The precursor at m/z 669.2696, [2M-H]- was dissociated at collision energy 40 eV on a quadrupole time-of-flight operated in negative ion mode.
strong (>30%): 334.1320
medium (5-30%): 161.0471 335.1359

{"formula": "C18H17N5O2", "smiles": "O=C(NCc1ccc(NC(=O)C2CC2)cc1)c1ccc2[nH]nnc2c1"}
